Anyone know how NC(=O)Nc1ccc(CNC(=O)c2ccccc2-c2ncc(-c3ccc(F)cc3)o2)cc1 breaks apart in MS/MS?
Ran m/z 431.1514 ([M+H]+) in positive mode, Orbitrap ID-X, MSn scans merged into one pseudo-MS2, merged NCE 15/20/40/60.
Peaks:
x 106.0649 abundance 1.00 assignment C7H8N+
x 266.0611 abundance 0.86 assignment C16H9FNO2+
x 149.0706 abundance 0.60 assignment C8H9N2O+
x 283.0877 abundance 0.51 assignment C16H12FN2O2+
x 104.0256 abundance 0.49
x 105.0334 abundance 0.36 assignment C7H5O+
x 95.0490 abundance 0.11
x 51.0229 abundance 0.09
